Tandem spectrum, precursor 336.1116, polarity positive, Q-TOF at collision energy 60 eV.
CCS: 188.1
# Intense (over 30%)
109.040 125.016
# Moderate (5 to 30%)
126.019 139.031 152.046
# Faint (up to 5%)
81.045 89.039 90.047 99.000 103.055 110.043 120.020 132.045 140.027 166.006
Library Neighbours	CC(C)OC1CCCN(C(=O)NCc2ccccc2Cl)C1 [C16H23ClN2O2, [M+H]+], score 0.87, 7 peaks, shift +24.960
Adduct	[M+H]+
Candidate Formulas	C10H21F3N3O2PS (-0.3 ppm), C16H18ClN3O3 (+2.0 ppm), C9H20F2N3O6P (-4.3 ppm), C16H21Cl2F2N (+7.2 ppm), C10H16F2N7O2P (-8.3 ppm); 73 CHNOPSFCl formulas within 10 ppm
Formula	C16H18ClN3O3
Fragments	152.046 C6H6N3O2+; 125.016 C7H6Cl+; 109.040 C5H5N2O+; 89.039 C7H5+
Smiles	CC(C)C(NC(=O)c1cc(C(=O)O)nn1C)c1ccc(Cl)cc1
